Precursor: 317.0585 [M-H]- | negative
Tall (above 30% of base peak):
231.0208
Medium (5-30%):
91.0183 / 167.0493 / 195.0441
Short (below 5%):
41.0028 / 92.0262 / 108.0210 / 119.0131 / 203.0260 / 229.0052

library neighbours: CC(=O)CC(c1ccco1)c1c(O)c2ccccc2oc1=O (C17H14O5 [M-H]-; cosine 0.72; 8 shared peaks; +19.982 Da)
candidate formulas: C17H15ClO4 (-0.3 ppm), C16H7FN6O (-2.4 ppm), C10H12ClF5N4 (-4.1 ppm), C13H16F2N2OS2 (-4.5 ppm); 39 CHNOPSFCl formulas within 5 ppm
formula: C17H15ClO4
precursor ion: C17H14ClO4-
fragments: 231.0208 C13H8ClO2-, 91.0183 C6H3O-
class: Benzene and substituted derivatives / Benzophenones
smiles: CC(C)(Oc1ccc(C(=O)c2ccc(Cl)cc2)cc1)C(=O)O
name: Fenofibric acid
instrument: Orbitrap ID-X
collision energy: NCE 60
